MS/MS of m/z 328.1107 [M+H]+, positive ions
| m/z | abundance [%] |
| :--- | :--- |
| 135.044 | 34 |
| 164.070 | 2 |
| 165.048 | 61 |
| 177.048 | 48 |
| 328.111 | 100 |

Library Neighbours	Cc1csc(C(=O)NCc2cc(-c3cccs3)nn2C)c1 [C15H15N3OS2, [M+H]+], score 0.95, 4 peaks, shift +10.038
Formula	C17H17N3O2S
Rdbe	11
Smiles	n1c(-c2cccs2)cc(CNC(=O)c2ccccc2OC)n1C
Instrument	Orbitrap ID-X
Collision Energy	NCE 20
